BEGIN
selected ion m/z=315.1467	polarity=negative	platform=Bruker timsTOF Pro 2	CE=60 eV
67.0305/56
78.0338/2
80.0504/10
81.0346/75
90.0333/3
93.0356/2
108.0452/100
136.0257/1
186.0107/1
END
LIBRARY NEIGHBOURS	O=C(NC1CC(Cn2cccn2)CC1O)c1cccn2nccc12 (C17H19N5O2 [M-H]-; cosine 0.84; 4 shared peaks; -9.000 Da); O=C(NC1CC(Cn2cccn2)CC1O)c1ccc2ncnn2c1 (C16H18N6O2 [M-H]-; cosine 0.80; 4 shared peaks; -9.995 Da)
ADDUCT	[M-H]-
NEUTRAL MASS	316.1535
FORMULA	C16H20N4O3
FRAGMENTS	108.0452 C6H6NO-; 81.0346 C5H5O-; 80.0504 C5H6N-; 67.0305 C3H3N2-
RDBE	9
SMILES	O=C(NC1CC(Cn2cccn2)CC1O)c1ocnc1C1CC1
